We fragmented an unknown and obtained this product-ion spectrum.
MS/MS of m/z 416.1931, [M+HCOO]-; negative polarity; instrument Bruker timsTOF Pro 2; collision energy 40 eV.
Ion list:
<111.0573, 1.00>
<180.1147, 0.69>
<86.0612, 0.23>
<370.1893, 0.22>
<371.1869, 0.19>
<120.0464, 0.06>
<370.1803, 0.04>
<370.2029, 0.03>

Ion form [M+HCOO]-; neutral M computed as 416.1931 - 44.9982 = 371.1949.
Within 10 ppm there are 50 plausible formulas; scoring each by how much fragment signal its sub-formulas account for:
C14H26ClN9O 0.0 ppm, 100%
C19H25N5O3 -2.3 ppm, 100%
C15H29N7S2 +6.2 ppm, 100%
C20H23F2N5 +7.4 ppm, 100%
Fragment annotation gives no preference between C19H25N5O3 and C15H29N7S2; C19H25N5O3 is the formula (-2.3 ppm, RDBE 10).
Can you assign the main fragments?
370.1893 C19H24N5O3-, loss of formic acid from the adduct (CH2O2)
180.1147 C9H14N3O-, loss of C11H12N2O4
120.0464 C7H6NO-, loss of C13H20N4O4
111.0573 C5H7N2O-, loss of C15H19N3O4
86.0612 C4H8NO-, loss of C16H18N4O4
Substructures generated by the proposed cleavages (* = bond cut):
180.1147 *N1CCCC1c1noc(C(C)C)n1
120.0464 *NC(=O)c1ccccc1
111.0573 *c1noc(C(C)C)n1
Match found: C19H25N5O3 / CC(C)c1nc(C2CCCN2C(=O)NCCNC(=O)c2ccccc2)no1
